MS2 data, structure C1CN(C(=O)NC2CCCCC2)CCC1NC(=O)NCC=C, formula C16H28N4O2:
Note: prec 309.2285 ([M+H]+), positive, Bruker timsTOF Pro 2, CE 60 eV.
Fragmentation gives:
- high (30-100%): 84.081 [C5H10N+]
- mid (5-30%): 82.065 [C5H8N+] / 99.055 [C4H7N2O+] / 127.087 [C6H11N2O+]
- low (0-5%): 67.054 [C5H7+] / 83.086 [C6H11+] / 101.107 [C5H13N2+]
